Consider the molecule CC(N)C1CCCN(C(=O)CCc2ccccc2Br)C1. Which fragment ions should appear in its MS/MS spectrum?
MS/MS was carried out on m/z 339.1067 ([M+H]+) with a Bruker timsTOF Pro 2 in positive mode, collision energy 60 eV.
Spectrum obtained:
{"mz_values": [182.981, 168.965, 112.112, 104.062, 103.055, 90.047, 89.039, 84.081, 83.074, 82.066, 78.047, 77.039], "intensity_values": [30, 44, 19, 100, 23, 3, 2, 9, 4, 3, 6, 5], "ion": ["C8H8Br+", "C7H6Br+", "C7H14N+", "C8H8+", "C8H7+", "C7H6+", "C7H5+", "C5H10N+", "C5H9N+", "C5H8N+", "C6H6+", "C6H5+"]}
Collision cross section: 162.4
